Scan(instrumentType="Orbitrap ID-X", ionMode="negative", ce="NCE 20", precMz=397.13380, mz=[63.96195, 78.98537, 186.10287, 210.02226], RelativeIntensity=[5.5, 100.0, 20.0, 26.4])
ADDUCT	[M-H]-
NEUTRAL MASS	398.1413
CANDIDATE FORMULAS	C20H22N4O3S (-0.5 ppm), C18H16F2N8O (-1.1 ppm), C12H24ClFN8O2S (-1.2 ppm); 72 CHNOPSFCl formulas within 5 ppm
FORMULA	C20H22N4O3S
SMILES	Cc1nn(C)c(NC(=O)Nc2ccc(CS(C)(=O)=O)cc2)c1-c1ccccc1
